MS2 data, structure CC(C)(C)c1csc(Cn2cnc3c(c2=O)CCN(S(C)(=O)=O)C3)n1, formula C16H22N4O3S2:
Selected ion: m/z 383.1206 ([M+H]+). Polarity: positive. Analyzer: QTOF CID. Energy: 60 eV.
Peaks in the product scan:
# major [over 30%]
93.070, 99.027, 113.042, 154.069
# moderate [5 to 30%]
77.039, 79.054, 81.070, 91.055, 108.081, 121.089, 127.058, 139.046
Collision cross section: 187.7
